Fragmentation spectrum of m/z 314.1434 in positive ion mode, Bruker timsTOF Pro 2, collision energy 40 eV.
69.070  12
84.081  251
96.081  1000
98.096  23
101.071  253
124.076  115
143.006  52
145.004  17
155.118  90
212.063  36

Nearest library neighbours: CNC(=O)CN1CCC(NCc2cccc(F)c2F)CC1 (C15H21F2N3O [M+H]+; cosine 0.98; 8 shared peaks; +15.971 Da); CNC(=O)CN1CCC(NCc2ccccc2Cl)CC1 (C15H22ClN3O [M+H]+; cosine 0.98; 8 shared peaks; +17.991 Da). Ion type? [M+H]+. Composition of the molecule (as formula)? C15H21ClFN3O. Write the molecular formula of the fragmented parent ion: C15H22ClFN3O+. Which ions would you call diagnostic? 84.081 = tetrahydropyridinium (piperidine type). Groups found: amide; secondary amine; tertiary amine; benzene ring; piperidine; aryl fluoride; aryl chloride. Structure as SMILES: CNC(=O)CN1CCC(NCc2c(F)cccc2Cl)CC1.
